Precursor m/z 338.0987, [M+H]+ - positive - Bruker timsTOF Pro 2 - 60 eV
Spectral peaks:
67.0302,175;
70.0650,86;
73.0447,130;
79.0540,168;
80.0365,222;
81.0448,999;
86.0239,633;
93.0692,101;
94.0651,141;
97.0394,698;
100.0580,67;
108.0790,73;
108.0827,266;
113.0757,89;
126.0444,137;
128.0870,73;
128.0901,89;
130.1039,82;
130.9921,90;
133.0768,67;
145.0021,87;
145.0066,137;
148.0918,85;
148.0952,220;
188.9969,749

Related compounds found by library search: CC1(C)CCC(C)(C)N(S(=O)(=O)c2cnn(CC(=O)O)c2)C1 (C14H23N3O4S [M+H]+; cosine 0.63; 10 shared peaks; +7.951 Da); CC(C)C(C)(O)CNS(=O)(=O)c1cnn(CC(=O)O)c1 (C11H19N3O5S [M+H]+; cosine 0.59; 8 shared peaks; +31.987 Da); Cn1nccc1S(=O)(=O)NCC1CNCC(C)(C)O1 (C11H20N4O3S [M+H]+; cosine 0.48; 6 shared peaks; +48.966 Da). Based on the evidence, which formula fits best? C12H17F2N3O4S. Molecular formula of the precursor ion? C12H18F2N3O4S+. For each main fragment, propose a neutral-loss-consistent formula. 188.9969 C5H5N2O4S+; 145.0066 C4H5N2O2S+; 113.0757 C7H10F+; 97.0394 C4H5N2O+; 93.0692 C7H9+; 81.0448 C4H5N2+; 79.0540 C6H7+; 73.0447 C4H6F+. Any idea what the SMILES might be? CC1CN(S(=O)(=O)c2cnn(CC(=O)O)c2)CC(C)C1(F)F.
